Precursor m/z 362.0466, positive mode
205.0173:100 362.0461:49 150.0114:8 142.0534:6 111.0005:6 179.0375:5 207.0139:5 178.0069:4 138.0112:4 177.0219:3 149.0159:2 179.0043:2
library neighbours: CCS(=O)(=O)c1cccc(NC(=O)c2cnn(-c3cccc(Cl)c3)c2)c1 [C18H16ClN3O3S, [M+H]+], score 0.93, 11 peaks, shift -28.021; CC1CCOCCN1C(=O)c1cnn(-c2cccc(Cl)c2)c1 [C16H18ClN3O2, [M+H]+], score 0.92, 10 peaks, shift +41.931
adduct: [M+H]+
formula: C17H13Cl2N3O2
fragments: 179.0375 C9H8ClN2+, 142.0534 C9H6N2+, 138.0112 C7H5ClN+, 111.0005 C6H4Cl+
groups: amide; methoxy; benzene ring; pyrazole; aryl chloride
smiles: COc1ccc(Cl)c(NC(=O)c2cnn(-c3cccc(Cl)c3)c2)c1
instrument: Bruker timsTOF Pro 2
collision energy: 20/40/60 eV combined
ccs: 187.7
